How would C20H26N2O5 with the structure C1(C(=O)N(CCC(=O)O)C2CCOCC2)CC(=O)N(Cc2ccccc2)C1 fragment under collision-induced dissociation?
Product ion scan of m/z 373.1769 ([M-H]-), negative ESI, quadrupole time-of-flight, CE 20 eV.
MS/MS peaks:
strong (>30%): 301.1551 373.1771
medium (5-30%): 172.0993 182.0830 327.1810
CCS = 203.5
